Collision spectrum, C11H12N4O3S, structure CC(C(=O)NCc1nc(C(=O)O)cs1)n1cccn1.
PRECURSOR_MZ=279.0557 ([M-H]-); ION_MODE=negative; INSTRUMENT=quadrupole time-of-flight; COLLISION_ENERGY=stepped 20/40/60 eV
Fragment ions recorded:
{113.018, 100%}(C4H5N2S-) {235.067, 39%}(C10H11N4OS-) {126.002, 8%}(C5H4NOS-) {97.995, 5%} {67.031, 3%}(C3H3N2-) {162.067, 3%} {194.039, 2%}
